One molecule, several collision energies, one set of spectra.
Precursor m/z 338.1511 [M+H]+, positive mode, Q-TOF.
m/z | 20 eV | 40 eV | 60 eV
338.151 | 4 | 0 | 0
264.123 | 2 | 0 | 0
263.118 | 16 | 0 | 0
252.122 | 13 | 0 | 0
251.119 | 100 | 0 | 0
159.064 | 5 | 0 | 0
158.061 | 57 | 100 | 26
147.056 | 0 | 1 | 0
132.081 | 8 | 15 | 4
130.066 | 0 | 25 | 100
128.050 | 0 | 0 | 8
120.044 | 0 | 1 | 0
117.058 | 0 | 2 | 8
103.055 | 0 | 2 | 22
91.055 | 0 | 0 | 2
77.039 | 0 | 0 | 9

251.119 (C16H15N2O+) dominates at low energy and 130.066 (C9H8N+) at high energy.
Fragments	263.118 C17H15N2O+, 251.119 C16H15N2O+, 158.061 C10H8NO+, 132.081 C9H10N+, 130.066 C9H8N+
Formula	C19H19N3O3
Smiles	COC(=O)NCc1ccc(NC(=O)c2cccc3c2ccn3C)cc1
